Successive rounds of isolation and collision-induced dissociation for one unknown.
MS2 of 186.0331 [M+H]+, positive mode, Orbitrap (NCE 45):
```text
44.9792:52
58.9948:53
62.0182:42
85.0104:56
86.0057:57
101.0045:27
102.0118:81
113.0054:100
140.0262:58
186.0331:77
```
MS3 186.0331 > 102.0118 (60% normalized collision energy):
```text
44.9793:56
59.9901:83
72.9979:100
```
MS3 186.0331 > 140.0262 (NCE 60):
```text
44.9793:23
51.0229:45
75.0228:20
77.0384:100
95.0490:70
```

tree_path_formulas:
C6H8N3O2S+ -(C4H4O2)-> C2H4N3S+
Formula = C6H7N3O2S
Smiles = c12cnnn1CC(C(=O)O)CS2
